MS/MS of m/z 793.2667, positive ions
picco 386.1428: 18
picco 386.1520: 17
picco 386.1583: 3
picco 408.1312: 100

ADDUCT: [2M+Na]+
FORMULA: C21H18F3N3O
INSTRUMENT: Bruker timsTOF Pro 2
COLLISION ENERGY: stepped 20/40/60 eV
CCS: 285.7
